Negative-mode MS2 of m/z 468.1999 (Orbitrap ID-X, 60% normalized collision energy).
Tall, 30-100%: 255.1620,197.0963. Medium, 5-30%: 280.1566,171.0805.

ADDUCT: [M+Cl]-
CANDIDATE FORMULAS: C15H36ClN5O7 (+0.4 ppm), C25H31N5S (+1.1 ppm), C22H32FN5OS (-1.5 ppm), C16H31F4N5O4 (-1.7 ppm), C17H35F3N3O4P (-2.8 ppm); 47 CHNOPSFCl formulas within 5 ppm
FORMULA: C25H31N5S
PRECURSOR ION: C25H31ClN5S-
FRAGMENTS: 255.1620 C15H19N4-, 197.0963 C12H11N3-, 171.0805 C10H9N3-
NAME: 3-[4-METHYL-2-(4-METHYLPIPERAZIN-1-YL)QUINOLIN-6-YL]-1-[2-(3-METHYLPHENYL)ETHYL]THIOUREA
SMILES: Cc1cccc(CCNC(=S)Nc2ccc3nc(N4CCN(C)CC4)cc(C)c3c2)c1
